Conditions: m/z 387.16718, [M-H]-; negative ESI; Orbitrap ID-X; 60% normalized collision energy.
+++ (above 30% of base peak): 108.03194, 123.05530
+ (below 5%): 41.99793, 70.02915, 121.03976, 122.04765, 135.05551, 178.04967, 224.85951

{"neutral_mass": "388.1747", "formula": "C19H24N4O5", "diagnostic_ions": "41.99793 = cyanate", "groups": "amide, methoxy, urea, benzene ring, pyridine", "smiles": "CCNC(=O)Nc1ccc(OCC(=O)NCc2cc(OC)cc(OC)c2)nc1", "name": "N-[(3,5-DIMETHOXYPHENYL)METHYL]-2-({5-[(ETHYLCARBAMOYL)AMINO]PYRIDIN-2-YL}OXY)ACETAMIDE"}
